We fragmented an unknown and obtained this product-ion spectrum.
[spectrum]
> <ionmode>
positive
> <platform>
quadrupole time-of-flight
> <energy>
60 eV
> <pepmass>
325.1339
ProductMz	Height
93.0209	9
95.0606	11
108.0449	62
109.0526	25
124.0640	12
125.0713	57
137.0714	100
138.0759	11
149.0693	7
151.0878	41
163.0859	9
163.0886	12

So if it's [M+H]+, the molecule itself is 325.1339 - 1.0073 = 324.1266 Da.
Of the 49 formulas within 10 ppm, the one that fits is C14H20N4O3S (+3.1 ppm, RDBE 7).
Here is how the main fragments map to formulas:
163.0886 C6H15N2OS+, loss of C8H6N2O2
163.0859 C9H11N2O+, loss of C5H10N2O2S
151.0878 C8H11N2O+, loss of C6H10N2O2S
149.0693 C8H9N2O+, loss of C6H12N2O2S
137.0714 C7H9N2O+, loss of C7H12N2O2S
125.0713 C6H9N2O+, loss of C8H12N2O2S
124.0640 C6H8N2O+, loss of C8H13N2O2S
108.0449 C6H6NO+, loss of C8H15N3O2S
95.0606 C5H7N2+, loss of C9H14N2O3S
Fragment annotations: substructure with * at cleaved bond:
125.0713 *N(*)c1cc(OC)ccn1
124.0640 *N(*)c1cc(OC)ccn1
108.0449 *c1cc(OC)ccn1
Compound: C(CCC#N)S(=O)(=O)N1CCN(c2cc(OC)ccn2)CC1; Formula: C14H20N4O3S
